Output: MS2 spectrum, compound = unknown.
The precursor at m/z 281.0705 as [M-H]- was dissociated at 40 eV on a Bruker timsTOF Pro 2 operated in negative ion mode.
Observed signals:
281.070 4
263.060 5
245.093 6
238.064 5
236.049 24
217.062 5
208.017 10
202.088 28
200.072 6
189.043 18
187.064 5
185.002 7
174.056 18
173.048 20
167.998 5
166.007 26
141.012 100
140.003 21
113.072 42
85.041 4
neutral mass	282.0771
precursor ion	C13H14ClN2O3-
fragments	202.088 C12H12NO2-, 141.012 C7H6ClO-, 113.072 C5H9N2O-
formula	C13H15ClN2O3
rdbe	7
groups	amide, phenol, benzene ring, pyrrolidine, aryl chloride
smiles	C(N)(=O)C1CCCN1C(=O)c1cc(Cl)c(O)cc1C
